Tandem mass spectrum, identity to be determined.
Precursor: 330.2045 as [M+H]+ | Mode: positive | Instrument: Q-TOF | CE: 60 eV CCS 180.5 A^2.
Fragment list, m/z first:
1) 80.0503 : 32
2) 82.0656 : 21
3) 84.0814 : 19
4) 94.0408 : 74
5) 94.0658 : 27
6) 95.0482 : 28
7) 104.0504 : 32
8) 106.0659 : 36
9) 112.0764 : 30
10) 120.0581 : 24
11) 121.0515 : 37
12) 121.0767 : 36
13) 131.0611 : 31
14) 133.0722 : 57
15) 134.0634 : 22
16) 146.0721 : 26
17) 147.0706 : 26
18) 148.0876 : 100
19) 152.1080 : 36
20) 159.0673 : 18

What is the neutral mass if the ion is [M+H]+? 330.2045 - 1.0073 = 329.1972 Da.
For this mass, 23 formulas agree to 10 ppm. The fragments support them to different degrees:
C13H24FN7O2 -1.0 ppm, 90%
C16H23N7O +2.5 ppm, 93%
C14H28N5O2P -2.5 ppm, 86%
C15H27N3O5 +6.5 ppm, 59%
C13H27N7OS -7.8 ppm, 90%
C16H23N7O accounts for the largest share of fragment intensity and is selected (+2.5 ppm, RDBE 9).
Fragment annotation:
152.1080 C9H14NO+, loss of C7H10N6
121.0767 C7H9N2+, loss of C9H15N5O
112.0764 C6H10NO+, loss of C10H14N6
106.0659 C7H8N+, loss of C9H16N6O
104.0504 C7H6N+, loss of C9H18N6O
95.0482 C6H7O+, loss of C10H17N7
80.0503 C5H6N+, loss of C11H18N6O
Solution: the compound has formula C16H23N7O and SMILES CC1CCCCN1C(=O)C1CCN(c2cncc3nnnn23)CC1.
